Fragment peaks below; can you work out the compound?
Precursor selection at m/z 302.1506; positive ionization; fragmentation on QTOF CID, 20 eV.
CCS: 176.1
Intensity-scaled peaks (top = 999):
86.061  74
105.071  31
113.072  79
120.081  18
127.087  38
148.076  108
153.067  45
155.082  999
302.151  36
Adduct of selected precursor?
[M+H]+
From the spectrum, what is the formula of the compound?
C16H19N3O3
Top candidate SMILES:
Cc1ccc(C)c(NC(=O)C(=O)N(C)c2c(C)noc2C)c1
